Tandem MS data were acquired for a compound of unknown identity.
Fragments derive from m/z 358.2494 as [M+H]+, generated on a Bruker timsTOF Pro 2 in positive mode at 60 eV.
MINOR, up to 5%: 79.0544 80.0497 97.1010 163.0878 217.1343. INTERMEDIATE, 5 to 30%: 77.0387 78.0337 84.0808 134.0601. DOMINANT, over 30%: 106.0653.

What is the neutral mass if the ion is [M+H]+? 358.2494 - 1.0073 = 357.2421 Da.
Taking C21H31N3O2 from the 23 candidates at 10 ppm (+1.4 ppm error, RDBE 8).
Observed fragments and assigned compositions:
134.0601 C8H8NO+, loss of C13H24N2O
106.0653 C7H8N+, loss of C14H24N2O2
84.0808 C5H10N+, loss of C16H22N2O2; tetrahydropyridinium (piperidine type)
78.0337 C5H4N+, loss of C16H28N2O2
77.0387 C6H5+, loss of C15H27N3O2
Pieces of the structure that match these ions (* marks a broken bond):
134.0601 *C(=O)c1ncccc1CC
106.0653 *c1ncccc1CC
84.0808 *C1CCCN(*)C1
78.0337 *c1cccnc1*
Taken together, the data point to c1ccc(CC)c(C(=O)N2CCCC(NC(=O)CC3CCCCC3)C2)n1 (C21H31N3O2).
